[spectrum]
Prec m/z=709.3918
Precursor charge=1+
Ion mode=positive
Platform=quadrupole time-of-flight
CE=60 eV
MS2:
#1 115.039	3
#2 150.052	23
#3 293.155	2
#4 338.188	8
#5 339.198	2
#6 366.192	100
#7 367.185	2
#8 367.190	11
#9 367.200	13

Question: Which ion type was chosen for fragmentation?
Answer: [2M+Na]+
Question: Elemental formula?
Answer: C18H25N5O2
Question: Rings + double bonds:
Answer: 9
